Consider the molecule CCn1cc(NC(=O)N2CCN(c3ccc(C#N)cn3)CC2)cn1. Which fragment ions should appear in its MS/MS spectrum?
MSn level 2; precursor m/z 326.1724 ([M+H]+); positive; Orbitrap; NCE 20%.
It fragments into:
138.0661 17 <C6H8N3O+>, 146.0711 16 <C8H8N3+>, 156.0765 2,
173.0822 3 <C9H9N4+>, 189.1133 100 <C10H13N4+>, 215.0927 31 <C11H11N4O+>,
326.1718 3 <C16H20N7O+>
